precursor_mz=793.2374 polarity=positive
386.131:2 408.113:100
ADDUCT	[2M+Na]+
FORMULA	C20H17F2N3O3
PRECURSOR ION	C40H34F4N6NaO6+
INSTRUMENT	Bruker timsTOF Pro 2
COLLISION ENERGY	20/40/60 eV combined
CCS	256.2
